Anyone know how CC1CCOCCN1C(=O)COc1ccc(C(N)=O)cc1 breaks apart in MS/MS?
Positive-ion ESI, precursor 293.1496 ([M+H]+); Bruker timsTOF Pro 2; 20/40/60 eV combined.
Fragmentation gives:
peak 85.0523 / 53 = C4H7NO+; peak 103.0180 / 35 = C7H3O+; peak 150.0554 / 21 = C8H8NO2+; peak 204.0661 / 22 = C11H10NO3+; peak 221.0928 / 100 = C11H13N2O3+; peak 222.0768 / 54 = C11H12NO4+; peak 276.1235 / 23 = C15H18NO4+; peak 293.1502 / 90 = C15H21N2O4+
Ion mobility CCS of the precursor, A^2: 174.2
